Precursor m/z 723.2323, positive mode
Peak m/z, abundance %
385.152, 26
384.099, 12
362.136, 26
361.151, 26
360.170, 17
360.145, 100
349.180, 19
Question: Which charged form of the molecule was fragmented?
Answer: [2M+H]+
Question: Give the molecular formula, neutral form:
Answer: C14H23N3O4S2
Question: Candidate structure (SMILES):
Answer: c1(S(=O)(=O)N2CCCC(OCCC)CC2)cnc(NC(C)=O)s1
Question: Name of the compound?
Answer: N-{5-[(4-propoxyazepan-1-yl)sulfonyl]-1,3-thiazol-2-yl}acetamide
Question: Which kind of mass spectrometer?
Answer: Bruker timsTOF Pro 2
Question: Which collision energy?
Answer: 60 eV
Question: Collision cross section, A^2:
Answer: 261.3
